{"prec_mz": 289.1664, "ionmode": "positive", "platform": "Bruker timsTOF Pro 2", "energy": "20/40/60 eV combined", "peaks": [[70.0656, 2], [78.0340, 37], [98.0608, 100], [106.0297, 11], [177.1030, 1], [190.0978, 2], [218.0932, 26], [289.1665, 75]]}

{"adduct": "[M+H]+", "neutral_mass": "288.1586", "formula": "C15H20N4O2", "fragments": "218.0932 C11H12N3O2+, 106.0297 C6H4NO+, 98.0608 C5H8NO+, 78.0340 C5H4N+", "neutral_losses": "C4H9N (pyrrolidine) to 218.0932", "smiles": "O=C(c1ccccn1)N1CCN(C(=O)N2CCCC2)CC1"}
